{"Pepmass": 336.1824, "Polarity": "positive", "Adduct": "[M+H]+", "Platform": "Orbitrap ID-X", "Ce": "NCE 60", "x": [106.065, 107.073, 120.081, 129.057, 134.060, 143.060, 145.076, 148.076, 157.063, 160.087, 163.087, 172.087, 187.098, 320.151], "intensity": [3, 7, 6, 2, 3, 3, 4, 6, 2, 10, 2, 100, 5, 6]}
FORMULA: C19H21N5O
GROUPS: amide; aniline nitrogen; benzene ring; pyridine; pyrazole
SMILES: CN(C)c1cccc(C(=O)NCc2cc(-c3cccnc3)nn2C)c1
